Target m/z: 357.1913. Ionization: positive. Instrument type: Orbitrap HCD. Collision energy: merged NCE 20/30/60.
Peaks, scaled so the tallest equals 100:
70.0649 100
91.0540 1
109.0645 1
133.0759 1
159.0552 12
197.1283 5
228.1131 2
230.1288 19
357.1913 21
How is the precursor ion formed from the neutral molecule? [M+H]+. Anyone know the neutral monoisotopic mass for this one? 356.1848. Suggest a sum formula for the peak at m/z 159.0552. C9H7N2O+. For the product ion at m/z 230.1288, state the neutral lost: C6H9NO2. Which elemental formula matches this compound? C19H24N4O3. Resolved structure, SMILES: Cc1cccc(-c2noc(C3CCCN3C(=O)NCC3CCCO3)n2)c1. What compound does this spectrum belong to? 2-[3-(3-METHYLPHENYL)-1,2,4-OXADIAZOL-5-YL]-N-[(OXOLAN-2-YL)METHYL]PYRROLIDINE-1-CARBOXAMIDE.
